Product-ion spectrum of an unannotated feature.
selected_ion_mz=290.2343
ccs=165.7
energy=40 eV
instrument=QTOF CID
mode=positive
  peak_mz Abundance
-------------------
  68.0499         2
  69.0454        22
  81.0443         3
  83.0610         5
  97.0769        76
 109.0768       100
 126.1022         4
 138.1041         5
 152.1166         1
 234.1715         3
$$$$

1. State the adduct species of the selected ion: [M+H]+
2. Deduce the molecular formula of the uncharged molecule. C16H27N5
3. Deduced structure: CCn1nccc1CNC(C)c1cn(C(C)(C)C)nc1C
